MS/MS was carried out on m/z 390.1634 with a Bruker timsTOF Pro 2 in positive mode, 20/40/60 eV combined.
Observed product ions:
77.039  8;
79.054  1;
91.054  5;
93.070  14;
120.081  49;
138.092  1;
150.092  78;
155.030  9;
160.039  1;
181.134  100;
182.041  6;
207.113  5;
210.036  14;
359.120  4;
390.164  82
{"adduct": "[M+H]+", "precursor_ion": "C20H22F2N3O3+", "fragments": "210.036 C10H6F2NO2+; 181.134 C10H17N2O+; 150.092 C9H12NO+; 120.081 C8H10N+; 77.039 C6H5+", "diagnostic_ions": "77.039 = phenyl", "formula": "C20H21F2N3O3", "smiles": "COc1c(C)cnc(CN(C)C(=O)c2cc3c(OC(F)F)cccc3[nH]2)c1C"}
